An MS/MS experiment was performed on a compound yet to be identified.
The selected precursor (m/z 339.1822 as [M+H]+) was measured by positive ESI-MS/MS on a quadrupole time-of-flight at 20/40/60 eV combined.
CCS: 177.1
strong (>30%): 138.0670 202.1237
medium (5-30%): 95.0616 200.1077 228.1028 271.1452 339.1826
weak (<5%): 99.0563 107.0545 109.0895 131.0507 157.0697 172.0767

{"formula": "C19H22N4O2", "smiles": "O=C(NCCn1cccn1)N1CCCC2(C=Cc3ccccc3O2)C1"}
